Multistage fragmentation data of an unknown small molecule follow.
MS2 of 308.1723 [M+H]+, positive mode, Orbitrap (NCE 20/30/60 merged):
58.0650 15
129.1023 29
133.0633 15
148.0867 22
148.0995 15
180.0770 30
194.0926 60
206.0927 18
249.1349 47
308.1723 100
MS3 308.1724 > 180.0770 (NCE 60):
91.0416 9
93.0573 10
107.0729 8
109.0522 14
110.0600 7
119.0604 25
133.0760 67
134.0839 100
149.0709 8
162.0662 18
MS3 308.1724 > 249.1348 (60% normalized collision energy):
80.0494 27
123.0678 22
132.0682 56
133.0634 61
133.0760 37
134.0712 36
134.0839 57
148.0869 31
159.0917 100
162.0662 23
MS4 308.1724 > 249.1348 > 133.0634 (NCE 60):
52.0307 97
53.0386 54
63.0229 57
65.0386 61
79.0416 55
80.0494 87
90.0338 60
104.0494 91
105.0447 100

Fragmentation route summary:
C14H22N5O3+ -(C6H12N2O)-> C8H10N3O2+
C14H22N5O3+ -(C2H5NO)-> C12H17N4O2+ -(C5H10NO2)-> C7H7N3+
1. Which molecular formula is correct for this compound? C14H21N5O3
2. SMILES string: CNC(=O)CN1CCCN(c2nccc(C)c2[N+](=O)[O-])CC1
